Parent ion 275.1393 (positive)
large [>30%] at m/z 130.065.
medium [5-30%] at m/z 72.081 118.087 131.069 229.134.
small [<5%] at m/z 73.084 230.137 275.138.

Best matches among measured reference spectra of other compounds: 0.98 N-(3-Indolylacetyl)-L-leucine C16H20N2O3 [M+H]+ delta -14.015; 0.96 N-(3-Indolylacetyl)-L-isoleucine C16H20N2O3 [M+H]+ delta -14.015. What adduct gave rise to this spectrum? [M+H]+. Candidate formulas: C15H18N2O3 (+1.0 ppm), C13H20F2N2S (+1.8 ppm), C10H21F3N2OS (-2.4 ppm), C9H20F2N2O5 (-7.3 ppm); 19 CHNOPSFCl formulas within 10 ppm. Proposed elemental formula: C15H18N2O3. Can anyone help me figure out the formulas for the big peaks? 229.134 C14H17N2O+, 130.065 C9H8N+, 118.087 C5H12NO2+. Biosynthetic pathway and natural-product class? Amino acids and Peptides; Small peptides. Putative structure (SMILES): CC(C)C(NC(=O)Cc1c[nH]c2ccccc12)C(=O)O. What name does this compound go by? 2-[2-(1H-indol-3-yl)acetamido]-3-methylbutanoic acid. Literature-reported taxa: Solanum lycopersicum. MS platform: Bruker timsTOF Pro 2. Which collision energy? 20 eV. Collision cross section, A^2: 162.2.
